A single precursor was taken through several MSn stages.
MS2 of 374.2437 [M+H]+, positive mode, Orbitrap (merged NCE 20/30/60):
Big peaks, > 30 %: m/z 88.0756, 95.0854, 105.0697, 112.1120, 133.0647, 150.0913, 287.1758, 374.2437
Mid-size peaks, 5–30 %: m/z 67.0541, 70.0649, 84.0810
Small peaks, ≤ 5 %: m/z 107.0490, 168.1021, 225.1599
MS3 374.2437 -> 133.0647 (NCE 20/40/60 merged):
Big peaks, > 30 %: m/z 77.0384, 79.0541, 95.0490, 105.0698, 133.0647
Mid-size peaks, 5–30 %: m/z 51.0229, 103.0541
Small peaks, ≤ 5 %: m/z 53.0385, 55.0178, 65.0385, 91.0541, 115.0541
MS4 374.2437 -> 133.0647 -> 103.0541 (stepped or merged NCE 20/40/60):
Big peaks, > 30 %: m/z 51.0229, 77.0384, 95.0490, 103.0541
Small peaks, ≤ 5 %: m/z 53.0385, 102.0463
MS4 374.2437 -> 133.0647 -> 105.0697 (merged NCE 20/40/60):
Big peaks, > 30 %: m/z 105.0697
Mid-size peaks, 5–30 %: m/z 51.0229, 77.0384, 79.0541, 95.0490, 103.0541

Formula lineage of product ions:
C21H32N3O3+ -(C12H23N3O2)-> C9H9O+ -(CH2O)-> C8H7+
C21H32N3O3+ -(C12H23N3O2)-> C9H9O+ -(CO)-> C8H9+
Which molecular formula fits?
C21H31N3O3
Structure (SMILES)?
C1CCCC(CNC(=O)NC2COc3ccccc3C2)(N2CCOCC2)C1
